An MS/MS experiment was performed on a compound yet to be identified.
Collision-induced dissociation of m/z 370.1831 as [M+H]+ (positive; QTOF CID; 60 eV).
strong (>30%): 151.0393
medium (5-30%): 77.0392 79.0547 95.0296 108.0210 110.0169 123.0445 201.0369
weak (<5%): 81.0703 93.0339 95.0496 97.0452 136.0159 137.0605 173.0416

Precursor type [M+H]+; M(neutral) = 370.1831 - 1.0073 = 369.1758 Da.
56 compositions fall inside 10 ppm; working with C19H25F2NO4 (+1.8 ppm; RDBE 7).
The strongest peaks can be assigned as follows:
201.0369 C9H7F2O3+, loss of C10H19NO
151.0393 C8H7O3+, loss of C11H19F2NO
123.0445 C7H7O2+, loss of C12H19F2NO2
108.0210 C6H4O2+, loss of C13H22F2NO2
95.0496 C6H7O+, loss of C13H19F2NO3
81.0703 C6H9+, loss of C13H17F2NO4
79.0547 C6H7+, loss of C13H19F2NO4
Bond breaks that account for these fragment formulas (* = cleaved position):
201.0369 *C(=O)c1ccc(OC(F)F)c(OC)c1
151.0393 *Oc1ccc(C(*)=O)cc1OC
123.0445 *Oc1ccc(*)cc1OC
95.0496 *CC1(O*)CCCC1
With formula C19H25F2NO4, the structure that explains the spectrum is COc1cc(C(=O)N2CC(C)(C)OC3(CCCC3)C2)ccc1OC(F)F.
